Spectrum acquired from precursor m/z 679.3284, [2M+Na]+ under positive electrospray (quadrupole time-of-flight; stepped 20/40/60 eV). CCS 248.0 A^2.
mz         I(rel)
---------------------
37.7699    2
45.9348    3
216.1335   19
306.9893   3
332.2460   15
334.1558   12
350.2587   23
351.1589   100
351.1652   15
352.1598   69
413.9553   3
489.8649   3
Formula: C18H21FN4O
Fragments: 351.1589 C18H21FN4NaO+
